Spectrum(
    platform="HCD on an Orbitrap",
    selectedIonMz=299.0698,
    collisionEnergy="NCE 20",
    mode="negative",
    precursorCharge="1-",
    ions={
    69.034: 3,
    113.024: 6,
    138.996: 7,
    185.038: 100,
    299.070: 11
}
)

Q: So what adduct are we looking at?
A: [M-H]-
Q: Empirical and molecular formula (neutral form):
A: C12H16N2O5S
Q: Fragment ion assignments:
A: 185.038 C7H9N2O2S-; 138.996 C5H3N2OS-; 113.024 C5H5O3-; 69.034 C4H5O-
Q: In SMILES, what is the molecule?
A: CCOC(=O)c1sc(NC(=O)CCCC(=O)O)nc1C
